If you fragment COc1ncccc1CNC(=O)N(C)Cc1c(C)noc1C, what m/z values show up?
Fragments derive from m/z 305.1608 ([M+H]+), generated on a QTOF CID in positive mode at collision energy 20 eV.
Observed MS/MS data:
High, over 30% at m/z 165.067 122.061 305.162.
Mid, 5 to 30% at m/z 110.060 92.050 141.103.
Low, up to 5% at m/z 124.076 219.113 94.065.
